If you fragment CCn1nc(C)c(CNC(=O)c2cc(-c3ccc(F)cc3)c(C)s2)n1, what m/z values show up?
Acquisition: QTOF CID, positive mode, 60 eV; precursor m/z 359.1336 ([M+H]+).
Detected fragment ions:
(96.056,24)  (124.088,12)  (127.055,12)  (133.045,6)  (134.053,6)  (145.046,3)  (146.053,17)  (147.061,100)  (171.027,5)  (176.010,4)  (189.018,4)  (190.025,3)  (191.032,4)  (219.028,34)
